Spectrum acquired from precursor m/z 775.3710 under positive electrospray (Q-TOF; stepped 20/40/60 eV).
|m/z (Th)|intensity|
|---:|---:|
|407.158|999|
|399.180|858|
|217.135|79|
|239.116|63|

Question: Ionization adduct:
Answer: [2M+Na]+
Question: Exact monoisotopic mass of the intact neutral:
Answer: 376.1899
Question: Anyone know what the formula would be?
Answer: C22H24N4O2
Question: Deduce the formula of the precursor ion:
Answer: C44H48N8NaO4+
Question: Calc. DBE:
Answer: 13
Question: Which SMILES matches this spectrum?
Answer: Cc1ccc(-c2noc(CN3CCCC(C(=O)Nc4ccccc4)C3)n2)cc1
